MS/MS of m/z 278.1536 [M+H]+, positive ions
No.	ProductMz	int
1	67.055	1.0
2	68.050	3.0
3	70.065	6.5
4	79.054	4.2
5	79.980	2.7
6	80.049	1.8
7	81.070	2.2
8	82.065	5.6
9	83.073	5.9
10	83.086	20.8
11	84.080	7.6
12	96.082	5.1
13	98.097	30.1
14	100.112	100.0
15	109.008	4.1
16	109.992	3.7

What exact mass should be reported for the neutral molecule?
277.1460
Formulas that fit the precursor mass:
C11H20F5NO (-0.7 ppm), C11H23N3O3S (+1.1 ppm), C12H24NO4P (+7.3 ppm); 14 CHNOPSFCl formulas within 10 ppm
Formula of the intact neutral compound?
C11H23N3O3S
Which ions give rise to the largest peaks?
100.112 C6H14N+, 98.097 C6H12N+, 84.080 C5H10N+, 83.086 C6H11+, 70.065 C4H8N+
Are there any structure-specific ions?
84.080 = tetrahydropyridinium (piperidine type)
Elucidated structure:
CCCNC(=O)CNS(=O)(=O)N1CCCCC1C
Which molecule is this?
2-{[(2-methylpiperidin-1-yl)sulfonyl]amino}-N-propylacetamide
Instrument:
Bruker timsTOF Pro 2
Collision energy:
60 eV
Collision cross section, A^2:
161.4
